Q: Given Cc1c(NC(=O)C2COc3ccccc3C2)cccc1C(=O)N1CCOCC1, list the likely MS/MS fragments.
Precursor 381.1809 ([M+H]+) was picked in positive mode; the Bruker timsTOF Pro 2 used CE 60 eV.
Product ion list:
major (>30%): 105.070 [C8H9+] 106.066 [C7H8N+] 133.065 [C9H9O+] 134.062 [C8H8NO+] 160.076 [C10H10NO+]
moderate (5-30%): 77.039 [C6H5+] 79.054 [C6H7+] 146.061 [C9H8NO+]
